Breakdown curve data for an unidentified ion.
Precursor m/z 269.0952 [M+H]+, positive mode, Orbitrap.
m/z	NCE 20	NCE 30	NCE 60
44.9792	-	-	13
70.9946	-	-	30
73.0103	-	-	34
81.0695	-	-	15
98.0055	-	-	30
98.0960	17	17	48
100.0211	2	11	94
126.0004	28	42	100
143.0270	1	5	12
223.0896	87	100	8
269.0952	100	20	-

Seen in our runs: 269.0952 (C12H17N2O3S+) tops the low-energy scan, 126.0004 (C5H4NOS+) tops the high-energy scan.
{"fragments": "223.0896 C11H15N2OS+; 143.0270 C5H7N2OS+; 126.0004 C5H4NOS+; 100.0211 C4H6NS+; 98.0960 C6H12N+; 98.0055 C4H4NS+; 81.0695 C6H9+", "formula": "C12H16N2O3S", "smiles": "Cc1ncsc1C(=O)NC1(C(=O)O)CCCCC1"}
